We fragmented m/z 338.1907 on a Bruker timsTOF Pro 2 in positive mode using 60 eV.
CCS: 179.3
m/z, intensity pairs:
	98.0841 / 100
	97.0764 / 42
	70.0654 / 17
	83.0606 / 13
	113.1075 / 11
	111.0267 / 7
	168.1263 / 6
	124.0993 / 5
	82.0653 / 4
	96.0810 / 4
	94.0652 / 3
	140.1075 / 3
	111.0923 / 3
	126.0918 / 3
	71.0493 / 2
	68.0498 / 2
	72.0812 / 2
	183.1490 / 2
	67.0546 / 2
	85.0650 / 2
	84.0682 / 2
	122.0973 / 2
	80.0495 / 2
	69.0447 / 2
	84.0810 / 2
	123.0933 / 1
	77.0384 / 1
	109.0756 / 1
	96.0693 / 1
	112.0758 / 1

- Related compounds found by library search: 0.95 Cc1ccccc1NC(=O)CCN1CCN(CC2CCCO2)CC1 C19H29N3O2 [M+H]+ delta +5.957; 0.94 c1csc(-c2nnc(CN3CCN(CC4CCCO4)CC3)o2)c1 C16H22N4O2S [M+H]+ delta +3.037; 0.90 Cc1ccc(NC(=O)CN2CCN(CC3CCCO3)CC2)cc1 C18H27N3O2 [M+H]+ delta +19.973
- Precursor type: [M+H]+
- So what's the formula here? C17H27N3O2S
- What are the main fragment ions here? 113.1075 C6H13N2+, 98.0841 C5H10N2+, 97.0764 C5H9N2+, 83.0606 C4H7N2+, 70.0654 C4H8N+
- Top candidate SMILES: O=C(CN1CCN(CC2CCCO2)CC1)NCCc1ccsc1
